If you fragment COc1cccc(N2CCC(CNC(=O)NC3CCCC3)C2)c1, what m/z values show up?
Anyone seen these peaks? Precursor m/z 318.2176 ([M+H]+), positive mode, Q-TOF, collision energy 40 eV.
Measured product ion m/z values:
233.129 100 C13H17N2O2+
190.123 82 C12H16NO+
188.108 48 C12H14NO+
136.077 25 C8H10NO+
162.092 12 C10H12NO+
207.150 11 C12H19N2O+
175.100 10 C11H13NO+
148.076 7 C9H10NO+
134.061 4 C8H8NO+
231.114 4 C13H15N2O2+
160.076 2 C10H10NO+
Ion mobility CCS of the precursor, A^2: 180.0
